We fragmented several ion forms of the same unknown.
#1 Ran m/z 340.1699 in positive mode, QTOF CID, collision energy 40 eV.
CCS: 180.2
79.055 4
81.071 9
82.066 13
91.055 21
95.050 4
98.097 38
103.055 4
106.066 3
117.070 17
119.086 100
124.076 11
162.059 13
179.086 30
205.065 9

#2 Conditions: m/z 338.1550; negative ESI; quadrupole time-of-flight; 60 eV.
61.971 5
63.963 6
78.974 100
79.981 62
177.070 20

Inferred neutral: 339.1626 from 340.1699 as [M+H]+, 339.1623 from 338.1550 as [M-H]-
So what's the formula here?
C16H25N3O3S
Major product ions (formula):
from the [M-H]- precursor, 177.070 C6H13N2O2S-; 79.981 H2NO2S-; 78.974 HNO2S-; 63.963 O2S-; 61.971 NOS-
Best-matching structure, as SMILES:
CCc1ccccc1CNC(=O)N1CCC(CS(N)(=O)=O)CC1
